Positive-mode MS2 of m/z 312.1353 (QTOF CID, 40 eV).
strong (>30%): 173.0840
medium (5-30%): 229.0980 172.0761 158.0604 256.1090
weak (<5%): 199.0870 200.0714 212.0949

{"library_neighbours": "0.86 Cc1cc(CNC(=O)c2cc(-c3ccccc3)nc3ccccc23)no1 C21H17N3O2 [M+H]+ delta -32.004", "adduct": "[M+H]+", "neutral_mass": "311.1270", "candidate_formulas": "C9H19ClFN7O2 (+2.4 ppm), C17H17N3O3 (+3.3 ppm), C17H20ClF2N (+9.0 ppm); 35 CHNOPSFCl formulas within 10 ppm", "formula": "C17H17N3O3", "precursor_ion": "C17H18N3O3+", "fragments": "256.1090 C14H14N3O2+, 229.0980 C13H13N2O2+, 173.0840 C11H11NO+, 172.0761 C11H10NO+, 158.0604 C10H8NO+", "smiles": "COc1ccc2nc(C)cc(C(=O)NCc3cc(C)on3)c2c1"}
